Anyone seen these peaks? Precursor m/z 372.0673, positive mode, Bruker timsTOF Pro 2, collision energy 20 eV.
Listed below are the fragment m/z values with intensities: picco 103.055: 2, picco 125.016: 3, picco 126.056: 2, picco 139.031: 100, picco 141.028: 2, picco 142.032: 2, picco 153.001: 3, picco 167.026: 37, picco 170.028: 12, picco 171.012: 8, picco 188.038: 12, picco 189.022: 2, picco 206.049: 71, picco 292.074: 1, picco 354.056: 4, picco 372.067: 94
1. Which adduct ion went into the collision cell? [M+H]+
2. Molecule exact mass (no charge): 371.0594
3. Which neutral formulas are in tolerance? C16H18ClNO5S (+1.6 ppm), C14H9N7O6 (-3.8 ppm), C13H22ClNO5S2 (-7.5 ppm), C20H18ClNS2 (+8.4 ppm); 149 CHNOPSFCl formulas within 10 ppm
4. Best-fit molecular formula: C16H18ClNO5S
5. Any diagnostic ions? 125.016 = chlorobenzyl
6. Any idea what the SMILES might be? O=C(O)C1CCS(=O)(=O)C12CN(C(=O)CCc1ccccc1Cl)C2
